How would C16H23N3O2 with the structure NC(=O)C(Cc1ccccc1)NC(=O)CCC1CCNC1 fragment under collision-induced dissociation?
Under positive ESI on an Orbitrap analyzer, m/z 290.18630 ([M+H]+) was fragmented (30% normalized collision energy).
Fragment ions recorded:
peakList = [(82.06516, 21.2, "C5H8N+"), (120.08091, 14.5, "C8H10N+"), (126.09138, 100.0, "C7H12NO+"), (165.10249, 7.4, "C9H13N2O+"), (245.16527, 4.6, "C15H21N2O+"), (290.18698, 2.8, "C16H24N3O2+")]
